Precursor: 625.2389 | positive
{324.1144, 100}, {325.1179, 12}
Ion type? [2M+Na]+
What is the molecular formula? C16H19N3OS
Instrument: Bruker timsTOF Pro 2
CE: 20/40/60 eV combined
CCS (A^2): 256.3
